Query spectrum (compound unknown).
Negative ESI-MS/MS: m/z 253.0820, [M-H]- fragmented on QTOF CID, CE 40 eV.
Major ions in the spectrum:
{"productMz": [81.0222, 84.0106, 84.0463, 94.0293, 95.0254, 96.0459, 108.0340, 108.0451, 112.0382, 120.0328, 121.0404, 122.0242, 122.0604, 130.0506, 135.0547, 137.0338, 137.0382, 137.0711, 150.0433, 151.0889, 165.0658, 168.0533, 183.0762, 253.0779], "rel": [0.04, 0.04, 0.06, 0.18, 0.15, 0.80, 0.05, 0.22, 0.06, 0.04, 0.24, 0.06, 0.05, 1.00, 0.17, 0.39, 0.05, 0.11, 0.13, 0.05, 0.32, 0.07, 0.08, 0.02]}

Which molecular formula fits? C11H14N2O5. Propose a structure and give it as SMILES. CCc1ocnc1C(=O)N1CCOC(C(=O)O)C1.
